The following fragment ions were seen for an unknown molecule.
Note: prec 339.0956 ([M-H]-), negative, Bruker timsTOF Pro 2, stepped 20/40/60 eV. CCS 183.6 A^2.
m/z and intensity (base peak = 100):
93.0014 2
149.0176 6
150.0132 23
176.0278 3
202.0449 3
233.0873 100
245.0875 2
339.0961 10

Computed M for [M-H]-: 339.0956 + 1.0073 = 340.1029
89 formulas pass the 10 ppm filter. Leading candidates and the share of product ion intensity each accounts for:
C14H20N4O2S2 +0.3 ppm, 100%
C12H14F2N8S -0.4 ppm, 100%
C19H14F2N2O2 +1.6 ppm, 100%
Fragment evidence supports C14H20N4O2S2 and C12H14F2N8S equally; accepted formula C14H20N4O2S2 at +0.3 ppm with RDBE 7.
With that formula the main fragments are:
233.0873 C11H13N4S-, loss of C3H6O2S
202.0449 C10H8N3S-, loss of C4H11NO2S
176.0278 C8H6N3S-, loss of C6H13NO2S
150.0132 C6H4N3S-, loss of C8H15NO2S
149.0176 C7H5N2S-, loss of C7H14N2O2S
Fragmentation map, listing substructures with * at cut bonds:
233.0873 *N1CCC(Nc2ncnc3ccsc23)CC1
150.0132 *Nc1ncnc2ccsc12
In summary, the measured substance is CS(=O)(=O)CCN1CCC(Nc2ncnc3ccsc23)CC1, of composition C14H20N4O2S2.
